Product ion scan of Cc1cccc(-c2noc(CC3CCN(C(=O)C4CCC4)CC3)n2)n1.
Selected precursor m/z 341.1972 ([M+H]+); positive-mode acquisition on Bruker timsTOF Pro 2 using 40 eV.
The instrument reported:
strong (>30%): 259.156 134.072
medium (5-30%): 82.065 178.098 126.092
weak (<5%): 341.199 216.114 83.049 92.050 313.167 119.061 176.083
CCS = 174.3
